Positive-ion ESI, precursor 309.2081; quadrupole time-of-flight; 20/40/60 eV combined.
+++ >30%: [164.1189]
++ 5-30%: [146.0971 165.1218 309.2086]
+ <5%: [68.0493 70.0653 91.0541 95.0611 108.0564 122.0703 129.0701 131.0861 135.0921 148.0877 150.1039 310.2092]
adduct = [M+H]+
formula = C19H24N4
smiles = c1ccc2c(c1)CCCC2NCc1cnc(N2CCCC2)nc1
name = N-{[2-(pyrrolidin-1-yl)pyrimidin-5-yl]methyl}-1,2,3,4-tetrahydronaphthalen-1-amine
